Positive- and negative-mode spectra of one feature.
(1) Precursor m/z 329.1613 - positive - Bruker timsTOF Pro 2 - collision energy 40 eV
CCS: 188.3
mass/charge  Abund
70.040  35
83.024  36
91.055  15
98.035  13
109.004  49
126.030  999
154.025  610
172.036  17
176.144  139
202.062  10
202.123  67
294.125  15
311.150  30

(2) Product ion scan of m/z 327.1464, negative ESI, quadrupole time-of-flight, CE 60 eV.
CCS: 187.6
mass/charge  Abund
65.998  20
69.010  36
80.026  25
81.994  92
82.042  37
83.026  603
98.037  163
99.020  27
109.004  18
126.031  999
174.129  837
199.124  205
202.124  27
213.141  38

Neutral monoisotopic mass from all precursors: 328.1540 from 329.1613 as [M+H]+; 328.1537 from 327.1464 as [M-H]-.
Formula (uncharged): C17H20N4O3
Peak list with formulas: from the [M+H]+ precursor, 202.123 C13H16NO+, 176.144 C12H18N+, 154.025 C5H4N3O3+, 126.030 C4H4N3O2+, 109.004 C4HN2O2+
Q: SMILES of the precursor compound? Nc1c(C(=O)Nc2cccc(C3CCCCC3)c2)[nH]c(=O)[nH]c1=O
